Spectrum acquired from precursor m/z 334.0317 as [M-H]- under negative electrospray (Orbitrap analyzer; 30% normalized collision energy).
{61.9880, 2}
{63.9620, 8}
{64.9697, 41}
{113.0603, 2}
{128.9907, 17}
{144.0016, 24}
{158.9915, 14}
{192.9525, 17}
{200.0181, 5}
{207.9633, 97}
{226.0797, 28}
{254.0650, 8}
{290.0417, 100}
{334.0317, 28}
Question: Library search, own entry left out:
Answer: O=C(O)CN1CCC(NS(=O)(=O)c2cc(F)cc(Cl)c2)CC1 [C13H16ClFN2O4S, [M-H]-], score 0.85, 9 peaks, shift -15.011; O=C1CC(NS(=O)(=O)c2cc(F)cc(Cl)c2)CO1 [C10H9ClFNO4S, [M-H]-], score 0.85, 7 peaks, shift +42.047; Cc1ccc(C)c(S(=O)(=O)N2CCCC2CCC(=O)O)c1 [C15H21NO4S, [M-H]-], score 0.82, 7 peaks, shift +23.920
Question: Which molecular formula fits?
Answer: C13H15ClFNO4S
Question: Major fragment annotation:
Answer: 290.0417 C12H14ClFNO2S-, 254.0650 C12H13FNO2S-, 128.9907 C6H3ClF-, 64.9697 HO2S-, 63.9620 O2S-
Question: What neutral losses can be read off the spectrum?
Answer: CO2 (carbon dioxide) to 290.0417
Question: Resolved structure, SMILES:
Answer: O=C(O)CCC1CCCN1S(=O)(=O)c1cc(F)ccc1Cl
